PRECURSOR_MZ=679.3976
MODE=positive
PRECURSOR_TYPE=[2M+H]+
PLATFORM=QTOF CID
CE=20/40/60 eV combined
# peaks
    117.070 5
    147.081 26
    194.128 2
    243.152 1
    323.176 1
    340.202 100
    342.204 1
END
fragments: 340.202 C20H26N3O2+, 147.081 C10H11O+, 117.070 C9H9+
formula: C20H25N3O2
smiles: Cc1nn(Cc2cccc3c2CCOC3)c(C)c1C1CCCC(=O)N1
